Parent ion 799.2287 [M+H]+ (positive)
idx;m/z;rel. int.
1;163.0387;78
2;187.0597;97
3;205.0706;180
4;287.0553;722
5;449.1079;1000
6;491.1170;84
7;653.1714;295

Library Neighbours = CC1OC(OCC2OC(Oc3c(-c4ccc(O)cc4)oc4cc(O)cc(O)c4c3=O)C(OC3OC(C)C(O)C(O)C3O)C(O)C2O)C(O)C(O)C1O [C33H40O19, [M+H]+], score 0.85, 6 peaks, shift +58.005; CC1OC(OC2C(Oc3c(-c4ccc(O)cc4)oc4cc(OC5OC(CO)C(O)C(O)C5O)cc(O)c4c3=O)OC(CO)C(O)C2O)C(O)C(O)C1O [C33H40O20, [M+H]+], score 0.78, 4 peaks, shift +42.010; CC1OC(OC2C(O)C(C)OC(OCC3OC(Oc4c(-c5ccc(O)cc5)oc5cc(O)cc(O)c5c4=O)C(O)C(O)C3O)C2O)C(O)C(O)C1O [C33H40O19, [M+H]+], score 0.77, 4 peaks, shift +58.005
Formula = C35H42O21
Class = Flavonoid glycosides
Smiles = CC(=O)OCC1OC(Oc2c(-c3ccc(O)cc3)oc3cc(OC4OC(CO)C(O)C(O)C4O)cc(O)c3c2=O)C(OC2OC(C)C(O)C(O)C2O)C(O)C1O
Instrument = Orbitrap ID-X
Collision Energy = NCE 15%
